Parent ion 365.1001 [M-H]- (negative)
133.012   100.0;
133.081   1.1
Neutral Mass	366.1072
Formula	C17H22N2O3S2
Fragments	133.012 C8H5S-
Smiles	CCCS(=O)(=O)N1CCC(NC(=O)c2cc3ccccc3s2)CC1
Instrument	Bruker timsTOF Pro 2
Collision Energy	60 eV
Ccs	189.3
